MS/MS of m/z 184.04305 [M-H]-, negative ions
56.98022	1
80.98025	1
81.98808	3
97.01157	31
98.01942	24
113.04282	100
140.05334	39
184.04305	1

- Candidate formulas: C5H9F2NO4 (+2.0 ppm), C8H11NO2S (-3.9 ppm)
- MolecularFormula: C8H11NO2S
- Assign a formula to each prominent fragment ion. 140.05334 C7H10NS-
- What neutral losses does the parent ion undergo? CO2 (carbon dioxide) to 140.05334
- Can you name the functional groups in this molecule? carboxylic acid; thiazole
- Proposed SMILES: CC(C)(C)c1ncsc1C(=O)O
- Structure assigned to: 4-tert-butyl-1,3-thiazole-5-carboxylic acid
- Instrument: Orbitrap ID-X, MSn scans merged into one pseudo-MS2
- CE: merged NCE 15/20/40/60
